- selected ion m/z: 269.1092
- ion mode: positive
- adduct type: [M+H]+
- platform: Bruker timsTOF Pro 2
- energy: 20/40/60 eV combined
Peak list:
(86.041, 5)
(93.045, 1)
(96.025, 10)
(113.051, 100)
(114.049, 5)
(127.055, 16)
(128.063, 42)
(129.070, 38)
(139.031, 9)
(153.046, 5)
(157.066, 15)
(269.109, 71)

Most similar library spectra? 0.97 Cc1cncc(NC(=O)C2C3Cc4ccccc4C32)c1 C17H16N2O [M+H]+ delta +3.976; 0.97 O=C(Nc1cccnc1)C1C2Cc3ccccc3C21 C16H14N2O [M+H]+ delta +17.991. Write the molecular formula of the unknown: C16H13FN2O. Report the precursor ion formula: C16H14FN2O+. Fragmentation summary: 157.066 C11H9O+, 139.031 C6H4FN2O+, 129.070 C10H9+, 113.051 C5H6FN2+, 96.025 C5H3FN+. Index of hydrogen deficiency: 11. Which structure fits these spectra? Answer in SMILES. O=C(Nc1cncc(F)c1)C1C2Cc3ccccc3C21.
